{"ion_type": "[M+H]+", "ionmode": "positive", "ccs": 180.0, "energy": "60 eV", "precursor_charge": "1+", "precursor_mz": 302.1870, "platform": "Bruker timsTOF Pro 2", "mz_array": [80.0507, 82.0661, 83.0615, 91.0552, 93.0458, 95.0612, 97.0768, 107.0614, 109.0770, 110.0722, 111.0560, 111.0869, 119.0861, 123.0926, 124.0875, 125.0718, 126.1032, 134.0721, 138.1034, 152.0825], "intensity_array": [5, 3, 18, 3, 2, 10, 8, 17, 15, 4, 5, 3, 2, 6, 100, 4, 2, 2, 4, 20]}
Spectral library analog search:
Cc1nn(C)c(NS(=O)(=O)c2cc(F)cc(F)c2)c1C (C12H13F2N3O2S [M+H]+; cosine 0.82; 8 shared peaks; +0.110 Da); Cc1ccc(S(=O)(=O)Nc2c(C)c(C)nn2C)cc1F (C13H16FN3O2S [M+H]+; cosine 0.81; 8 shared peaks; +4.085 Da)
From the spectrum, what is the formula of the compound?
C17H23N3O2
Peak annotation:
152.0825 C7H10N3O+; 138.1034 C7H12N3+; 124.0875 C6H10N3+; 109.0770 C6H9N2+; 107.0614 C6H7N2+; 97.0768 C5H9N2+; 95.0612 C5H7N2+; 80.0507 C5H6N+
Output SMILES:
c1(C)cc(C)cc(C)c1OCC(=O)Nc1c(C)c(C)nn1C
Which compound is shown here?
N-(1,3,4-trimethyl-1H-pyrazol-5-yl)-2-(2,4,6-trimethylphenoxy)acetamide
